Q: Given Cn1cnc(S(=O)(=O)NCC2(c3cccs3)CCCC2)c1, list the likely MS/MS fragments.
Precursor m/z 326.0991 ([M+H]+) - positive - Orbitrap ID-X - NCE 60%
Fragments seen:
42.034 7
81.044 3
81.070 7
97.010 100
163.017 47
